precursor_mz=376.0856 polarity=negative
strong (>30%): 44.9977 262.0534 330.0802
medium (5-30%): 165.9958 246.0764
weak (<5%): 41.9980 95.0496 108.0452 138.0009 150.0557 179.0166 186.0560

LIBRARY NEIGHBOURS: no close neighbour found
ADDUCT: [M+HCOO]-
CANDIDATE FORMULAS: C17H17NO4S (-1.3 ppm), C8H19FN5O4PS (-1.6 ppm), C10H20ClFN3O4P (+3.0 ppm), C10H14FN7O3S (+3.4 ppm), C9H16ClF2N5O4 (+4.6 ppm); 34 CHNOPSFCl formulas within 5 ppm
FORMULA: C17H17NO4S
FRAGMENTS: 330.0802 C17H16NO4S-; 262.0534 C13H12NO3S-; 246.0764 C13H12NO4-; 165.9958 C7H4NO2S-; 95.0496 C6H7O-
DIAGNOSTIC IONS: 41.9980 = cyanate
GROUPS: amide, alcohol, furan, thiophene
SMILES: Cc1cc(C(=O)NCC(O)(c2ccsc2)c2ccco2)c(C)o1
INSTRUMENT: Orbitrap ID-X
COLLISION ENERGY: NCE 15/20/60 merged
